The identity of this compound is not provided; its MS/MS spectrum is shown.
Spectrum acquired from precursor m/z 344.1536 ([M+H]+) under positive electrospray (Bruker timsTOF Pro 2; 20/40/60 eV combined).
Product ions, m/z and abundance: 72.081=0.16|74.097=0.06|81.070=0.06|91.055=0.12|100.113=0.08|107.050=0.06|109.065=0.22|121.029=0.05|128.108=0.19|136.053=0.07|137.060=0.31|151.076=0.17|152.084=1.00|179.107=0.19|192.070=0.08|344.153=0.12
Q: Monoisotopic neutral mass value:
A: 343.1453
Q: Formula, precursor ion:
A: C16H26NO5S+
Q: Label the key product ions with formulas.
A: 192.070 C7H14NO3S+, 152.084 C9H12O2+, 151.076 C9H11O2+, 137.060 C8H9O2+, 128.108 C7H14NO+, 109.065 C7H9O+, 91.055 C7H7+, 72.081 C4H10N+
Q: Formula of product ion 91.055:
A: C7H7+
Q: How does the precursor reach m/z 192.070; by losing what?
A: C9H12O2
Q: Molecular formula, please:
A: C16H25NO5S
Q: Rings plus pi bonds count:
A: 5
Q: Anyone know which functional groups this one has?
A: amide, sulfone, methoxy, benzene ring
Q: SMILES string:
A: CCN(CC)C(=O)C(C)S(=O)(=O)c1cc(OC)c(OC)cc1C
